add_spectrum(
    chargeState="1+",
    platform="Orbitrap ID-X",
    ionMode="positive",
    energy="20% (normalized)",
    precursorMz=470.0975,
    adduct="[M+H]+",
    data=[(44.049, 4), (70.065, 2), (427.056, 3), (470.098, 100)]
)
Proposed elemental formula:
C22H19ClF3NO5
Proposed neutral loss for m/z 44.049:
C20H14ClF3O5
What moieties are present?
phenol; alcohol; tertiary amine; benzene ring; pyrrolidine; trifluoromethyl; aryl chloride
Connectivity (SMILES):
c1(O)cc(O)c(C2CCN(C)C2CO)c2oc(-c3ccc(C(F)(F)F)cc3Cl)cc(=O)c12
Which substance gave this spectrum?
Voruciclib
